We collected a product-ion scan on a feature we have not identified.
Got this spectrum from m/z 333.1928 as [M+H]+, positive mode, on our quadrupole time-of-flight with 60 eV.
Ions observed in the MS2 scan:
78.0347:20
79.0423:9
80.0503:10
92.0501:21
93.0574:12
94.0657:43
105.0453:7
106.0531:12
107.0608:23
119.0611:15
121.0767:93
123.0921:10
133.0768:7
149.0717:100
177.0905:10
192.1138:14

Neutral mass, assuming [M+H]+: 333.1928 - 1.0073 = 332.1855 Da.
Got 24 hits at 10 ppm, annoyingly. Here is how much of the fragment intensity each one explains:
C10H24N10OS 0.0 ppm, 100%
C17H24N4O3 +2.1 ppm, 100%
C11H25N8O2P +5.2 ppm, 100%
Tied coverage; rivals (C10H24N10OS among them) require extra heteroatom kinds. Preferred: C17H24N4O3, +2.1 ppm, RDBE 8.
Consistent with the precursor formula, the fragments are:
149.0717 C8H9N2O+, loss of C9H16N2O2
121.0767 C7H9N2+, loss of C10H16N2O3
119.0611 C7H7N2+, loss of C10H18N2O3
107.0608 C6H7N2+, loss of C11H18N2O3
94.0657 C6H8N+, loss of C11H17N3O3
92.0501 C6H6N+, loss of C11H19N3O3
78.0347 C5H4N+, loss of C12H21N3O3
Confirmed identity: 4-(dimethylamino)-N-[1-(oxan-4-yl)-2-oxopyrrolidin-3-yl]pyridine-3-carboxamide, C17H24N4O3, CN(C)c1ccncc1C(=O)NC1CCN(C2CCOCC2)C1=O
Isomeric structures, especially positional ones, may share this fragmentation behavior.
